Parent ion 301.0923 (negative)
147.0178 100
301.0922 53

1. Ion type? [M-H]-
2. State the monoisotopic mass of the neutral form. 302.0991
3. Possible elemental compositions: C12H13F3N4O2 (+1.7 ppm), C17H16ClFN2 (+3.2 ppm), C10H24ClN2O2PS (+3.7 ppm), C14H20ClFN2S (-7.9 ppm); 49 CHNOPSFCl formulas within 10 ppm
4. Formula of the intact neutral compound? C12H13F3N4O2
5. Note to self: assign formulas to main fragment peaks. 147.0178 C5H2F3N2-
6. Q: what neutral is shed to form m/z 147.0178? C7H10N2O2
7. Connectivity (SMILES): CN1CC(NC(=O)c2cnc(C(F)(F)F)nc2)CCC1=O
8. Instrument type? Bruker timsTOF Pro 2
9. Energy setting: stepped 20/40/60 eV
10. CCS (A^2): 177.0
